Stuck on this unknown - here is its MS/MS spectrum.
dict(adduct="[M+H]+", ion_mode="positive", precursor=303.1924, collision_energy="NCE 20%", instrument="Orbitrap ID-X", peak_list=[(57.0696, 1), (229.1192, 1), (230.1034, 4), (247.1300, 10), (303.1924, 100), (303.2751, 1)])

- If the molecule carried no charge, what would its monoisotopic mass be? 302.1855
- Proposed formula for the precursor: C15H23N6O+
- Can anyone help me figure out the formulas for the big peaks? 247.1300 C11H15N6O+; 230.1034 C11H12N5O+
- m/z 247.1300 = C11H15N6O+
- Losses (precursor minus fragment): C4H8 (butene) to 247.1300
- Elemental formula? C15H22N6O
- double_bond_equivalents: 8
- Moieties: amide, pyrrolidine, pyrazole, pyrimidine
- SMILES: Cn1ncc2c(N3CCC(C(=O)NC(C)(C)C)C3)ncnc21
